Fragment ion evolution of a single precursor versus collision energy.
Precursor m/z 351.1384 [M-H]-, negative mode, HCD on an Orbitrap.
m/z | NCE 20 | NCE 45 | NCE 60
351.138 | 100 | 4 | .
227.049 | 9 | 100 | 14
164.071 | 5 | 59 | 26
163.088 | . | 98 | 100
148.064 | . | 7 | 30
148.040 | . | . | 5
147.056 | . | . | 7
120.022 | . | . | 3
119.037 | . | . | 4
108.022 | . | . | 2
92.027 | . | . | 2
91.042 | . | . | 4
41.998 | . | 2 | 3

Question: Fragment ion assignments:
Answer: 227.049 C9H11N2O3S-
Question: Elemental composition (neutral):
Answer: C17H24N2O4S
Question: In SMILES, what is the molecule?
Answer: CC1(C)C(C(=O)NS(=O)(=O)c2ccc(C(=O)N(C)C)cc2)C1(C)C
